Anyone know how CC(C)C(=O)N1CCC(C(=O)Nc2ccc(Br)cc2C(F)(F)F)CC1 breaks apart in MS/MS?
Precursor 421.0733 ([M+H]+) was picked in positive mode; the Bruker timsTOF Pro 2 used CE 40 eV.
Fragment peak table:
84.081,187; 94.065,43; 112.076,1000; 289.979,23; 351.032,243
Collision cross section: 187.6
